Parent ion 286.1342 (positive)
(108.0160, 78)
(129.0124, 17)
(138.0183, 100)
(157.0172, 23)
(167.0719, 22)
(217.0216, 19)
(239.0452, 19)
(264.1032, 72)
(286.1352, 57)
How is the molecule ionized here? [M+H-H2O]+. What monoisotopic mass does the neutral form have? 303.1372. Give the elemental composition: C19H17N3O. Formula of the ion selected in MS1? C19H16N3+. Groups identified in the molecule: amide; aniline nitrogen; benzene ring. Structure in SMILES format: Nc1ccccc1C(=O)Nc1ccc(Nc2ccccc2)cc1. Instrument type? Orbitrap ID-X. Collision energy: NCE 20/30/60 merged.
